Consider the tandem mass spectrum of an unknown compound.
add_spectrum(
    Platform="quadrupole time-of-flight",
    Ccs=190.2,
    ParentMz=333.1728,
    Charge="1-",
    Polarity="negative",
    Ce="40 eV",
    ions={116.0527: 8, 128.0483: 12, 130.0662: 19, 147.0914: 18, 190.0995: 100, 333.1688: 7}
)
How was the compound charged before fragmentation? [M-H]-. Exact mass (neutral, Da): 334.1794. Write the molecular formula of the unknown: C20H22N4O. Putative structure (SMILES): [nH]1cc(CCNC(=O)c2ccc(NCC3CC3)nc2)c2ccccc12.
